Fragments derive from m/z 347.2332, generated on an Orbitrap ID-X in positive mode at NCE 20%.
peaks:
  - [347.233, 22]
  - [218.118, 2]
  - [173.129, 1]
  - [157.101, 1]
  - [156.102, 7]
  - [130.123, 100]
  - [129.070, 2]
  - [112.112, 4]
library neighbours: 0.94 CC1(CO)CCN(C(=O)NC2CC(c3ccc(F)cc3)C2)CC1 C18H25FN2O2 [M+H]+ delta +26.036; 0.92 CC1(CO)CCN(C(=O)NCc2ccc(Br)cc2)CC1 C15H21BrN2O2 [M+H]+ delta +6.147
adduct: [M+H]+
candidate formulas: C20H30N2O3 (+0.8 ppm), C13H30N8OS (-1.2 ppm), C15H30F4N2O2 (+4.6 ppm); 10 CHNOPSFCl formulas within 5 ppm
formula: C20H30N2O3
precursor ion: C20H31N2O3+
rdbe: 7
smiles: CC1(C)CN(C(=O)NCC2(c3ccccc3)CCOCC2)CC(C)O1
